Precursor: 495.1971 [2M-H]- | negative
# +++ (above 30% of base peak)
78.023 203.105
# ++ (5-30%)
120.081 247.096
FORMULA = C10H12N6O2
SMILES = O=C(O)C1CCCN(c2ccc3nnnn3n2)C1
INSTRUMENT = Bruker timsTOF Pro 2
COLLISION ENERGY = 60 eV
CCS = 215.8
